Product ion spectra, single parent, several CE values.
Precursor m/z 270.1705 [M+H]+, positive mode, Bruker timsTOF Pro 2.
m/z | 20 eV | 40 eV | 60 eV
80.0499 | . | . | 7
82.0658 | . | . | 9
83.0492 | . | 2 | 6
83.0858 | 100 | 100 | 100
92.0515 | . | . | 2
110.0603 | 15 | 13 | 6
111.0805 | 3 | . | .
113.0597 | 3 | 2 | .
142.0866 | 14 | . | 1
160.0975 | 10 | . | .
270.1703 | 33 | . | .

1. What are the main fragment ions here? 142.0866 C7H12NO2+; 110.0603 C6H8NO+; 83.0858 C6H11+
2. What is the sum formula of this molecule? C14H23NO4
3. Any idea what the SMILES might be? COCC1(C(=O)O)CCN(C(=O)C2(C)CCCC2)C1
